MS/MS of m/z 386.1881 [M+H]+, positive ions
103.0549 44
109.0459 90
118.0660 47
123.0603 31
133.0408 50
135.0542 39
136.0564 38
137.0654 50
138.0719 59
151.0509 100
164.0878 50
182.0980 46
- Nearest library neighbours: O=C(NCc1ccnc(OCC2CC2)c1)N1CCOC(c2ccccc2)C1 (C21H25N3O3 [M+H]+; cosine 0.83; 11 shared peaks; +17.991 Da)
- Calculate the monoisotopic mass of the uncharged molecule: 385.1802
- Molecular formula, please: C21H24FN3O3
- Anything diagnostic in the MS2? 109.0459 = fluorobenzyl
- Proposed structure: O(CC1CC1)c1cc(CNC(=O)N2CCOC(c3ccccc3F)C2)ccn1
- MS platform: Bruker timsTOF Pro 2
- Energy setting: 60 eV
- CCS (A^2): 196.5
